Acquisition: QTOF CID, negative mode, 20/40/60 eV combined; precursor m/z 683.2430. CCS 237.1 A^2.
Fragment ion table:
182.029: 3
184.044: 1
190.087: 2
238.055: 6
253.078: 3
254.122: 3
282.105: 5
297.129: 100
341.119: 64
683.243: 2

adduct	[2M-H]-
formula	C15H22N2O5S
precursor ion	C30H43N4O10S2-
fragments	238.055 C11H12NO3S-
groups	carboxylic acid, amide, sulfonamide, benzene ring
smiles	c1cc(C(C)NC(=O)C(C)(C)C(=O)O)ccc1S(=O)(=O)N(C)C
